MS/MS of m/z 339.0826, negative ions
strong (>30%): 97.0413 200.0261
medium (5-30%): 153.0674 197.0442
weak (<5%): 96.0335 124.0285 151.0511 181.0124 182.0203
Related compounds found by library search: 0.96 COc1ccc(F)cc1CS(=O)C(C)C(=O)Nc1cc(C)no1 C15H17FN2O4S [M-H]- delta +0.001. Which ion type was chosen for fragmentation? [M-H]-. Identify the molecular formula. C15H17FN2O4S. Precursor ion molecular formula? C15H16FN2O4S-. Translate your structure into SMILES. COc1ccc(CS(=O)C(C)C(=O)Nc2cc(C)no2)cc1F. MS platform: Bruker timsTOF Pro 2. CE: stepped 20/40/60 eV. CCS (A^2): 179.8.
